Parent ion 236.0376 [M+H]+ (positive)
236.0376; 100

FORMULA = C11H9NO3S
RDBE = 8
SMILES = COc1ccc(-c2ncc(C(=O)O)s2)cc1
INSTRUMENT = Orbitrap ID-X
COLLISION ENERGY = 20% (normalized)
